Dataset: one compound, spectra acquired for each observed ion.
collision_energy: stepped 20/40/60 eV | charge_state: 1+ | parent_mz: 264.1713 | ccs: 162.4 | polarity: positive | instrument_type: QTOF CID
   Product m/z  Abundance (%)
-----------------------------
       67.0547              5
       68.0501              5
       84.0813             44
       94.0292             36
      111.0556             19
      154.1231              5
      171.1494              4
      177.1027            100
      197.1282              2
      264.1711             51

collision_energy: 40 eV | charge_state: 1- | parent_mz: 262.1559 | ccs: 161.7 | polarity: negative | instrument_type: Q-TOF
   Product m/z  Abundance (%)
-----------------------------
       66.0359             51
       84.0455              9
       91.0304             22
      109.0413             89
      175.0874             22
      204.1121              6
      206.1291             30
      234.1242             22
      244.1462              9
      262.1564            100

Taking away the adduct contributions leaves 263.1640 from 264.1713 as [M+H]+, 263.1632 from 262.1559 as [M-H]-.
FORMULA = C14H21N3O2
FRAGMENTS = from the [M-H]- precursor, 234.1242 C12H16N3O2-; 206.1291 C11H16N3O-; 175.0874 C10H11N2O-; 109.0413 C5H5N2O-; 66.0359 C4H4N-
SMILES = O=C(NC1CCCC1N1CCC(O)C1)c1ccc[nH]1
NAME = N-[(1R,2S)-2-(3-hydroxypyrrolidin-1-yl)cyclopentyl]-1H-pyrrole-2-carboxamide
